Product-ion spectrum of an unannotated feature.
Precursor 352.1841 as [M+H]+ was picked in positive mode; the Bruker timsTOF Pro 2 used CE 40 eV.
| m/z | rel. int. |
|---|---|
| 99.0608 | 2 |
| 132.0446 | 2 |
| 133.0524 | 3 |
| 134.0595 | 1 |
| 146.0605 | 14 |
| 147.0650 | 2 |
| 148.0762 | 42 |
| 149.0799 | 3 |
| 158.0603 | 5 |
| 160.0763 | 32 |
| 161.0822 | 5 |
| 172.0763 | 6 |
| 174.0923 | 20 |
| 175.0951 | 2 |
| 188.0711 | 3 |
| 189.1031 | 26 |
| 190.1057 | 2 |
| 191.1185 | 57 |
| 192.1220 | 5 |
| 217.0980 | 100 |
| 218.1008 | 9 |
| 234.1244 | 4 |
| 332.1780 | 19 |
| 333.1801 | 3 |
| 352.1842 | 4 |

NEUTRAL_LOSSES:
FH (hydrogen fluoride) to 332.1780
MolecularFormula:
C18H23F2N3O2
How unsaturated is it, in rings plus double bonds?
8
Compound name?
(1R,9R)-N-(4,4-difluorocyclohexyl)-6-oxo-7,11-diazatricyclo[7.3.1.0,2,7]trideca-2,4-diene-11-carboxamide
Give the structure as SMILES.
O=C(NC1CCC(F)(F)CC1)N1CC2CC(C1)c1cccc(=O)n1C2
